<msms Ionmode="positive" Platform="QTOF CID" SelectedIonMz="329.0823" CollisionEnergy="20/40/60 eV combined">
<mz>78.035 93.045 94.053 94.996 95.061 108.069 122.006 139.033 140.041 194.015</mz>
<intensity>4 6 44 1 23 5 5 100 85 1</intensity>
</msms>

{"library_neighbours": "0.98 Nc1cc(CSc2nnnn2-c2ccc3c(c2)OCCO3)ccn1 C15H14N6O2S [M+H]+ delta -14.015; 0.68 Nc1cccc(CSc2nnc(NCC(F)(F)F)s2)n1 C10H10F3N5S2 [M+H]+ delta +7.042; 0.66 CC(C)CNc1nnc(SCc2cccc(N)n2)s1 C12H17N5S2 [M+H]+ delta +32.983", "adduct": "[M+H]+", "neutral_mass": "328.0742", "formula": "C14H12N6O2S", "fragments": "140.041 C6H8N2S+, 139.033 C6H7N2S+, 94.053 C5H6N2+", "smiles": "S(Cc1ccnc(N)c1)c1nnnn1-c1ccc2c(c1)OCO2"}
